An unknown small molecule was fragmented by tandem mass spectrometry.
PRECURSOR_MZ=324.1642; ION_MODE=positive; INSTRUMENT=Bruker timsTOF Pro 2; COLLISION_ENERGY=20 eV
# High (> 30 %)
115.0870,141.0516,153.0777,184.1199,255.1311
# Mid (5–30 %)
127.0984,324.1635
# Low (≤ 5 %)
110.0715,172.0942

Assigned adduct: [M+H]+. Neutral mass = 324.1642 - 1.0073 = 323.1569 Da.
Of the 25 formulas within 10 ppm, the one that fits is C15H19F2N5O (+3.6 ppm, RDBE 8).
Peak-by-peak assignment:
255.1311 C13H17F2N2O+, loss of C2H3N3
184.1199 C7H14N5O+, loss of C8H6F2
153.0777 C6H9N4O+, loss of C9H11F2N
141.0516 C8H7F2+, loss of C7H13N5O
127.0984 C5H11N4+, loss of C10H9F2NO
115.0870 C5H11N2O+, loss of C10H9F2N3
110.0715 C5H8N3+, loss of C10H12F2N2O
Give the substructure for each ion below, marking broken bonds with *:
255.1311 *CCCNC(=O)N(C)C(C)c1ccc(F)c(F)c1
184.1199 *N(C)C(=O)NCCCn1cncn1
153.0777 *C(=O)NCCCn1cncn1
141.0516 *C(C)c1ccc(F)c(F)c1
Hence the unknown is CC(c1ccc(F)c(F)c1)N(C)C(=O)NCCCn1cncn1, corresponding to C15H19F2N5O.
